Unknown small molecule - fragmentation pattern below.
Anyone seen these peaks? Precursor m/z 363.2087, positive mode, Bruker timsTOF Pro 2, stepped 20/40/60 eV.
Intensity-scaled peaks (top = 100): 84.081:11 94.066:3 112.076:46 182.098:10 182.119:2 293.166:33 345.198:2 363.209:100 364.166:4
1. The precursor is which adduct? [M+H]+
2. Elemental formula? C20H27FN2O3
3. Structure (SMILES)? CC(C)C(=O)N1CCC(C(=O)N2CCOC(c3cccc(F)c3)C2)CC1
4. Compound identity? 1-{4-[2-(3-fluorophenyl)morpholine-4-carbonyl]piperidin-1-yl}-2-methylpropan-1-one
